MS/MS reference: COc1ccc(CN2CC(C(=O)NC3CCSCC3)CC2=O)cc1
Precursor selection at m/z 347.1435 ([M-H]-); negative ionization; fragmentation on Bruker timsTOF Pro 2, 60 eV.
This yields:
productMz=70.030; int=96 / productMz=82.066; int=136 / productMz=98.024; int=1000 / productMz=118.032; int=61 / productMz=120.047; int=71 / productMz=124.076; int=90 / productMz=170.066; int=107 / productMz=173.042; int=63
Collision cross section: 189.6
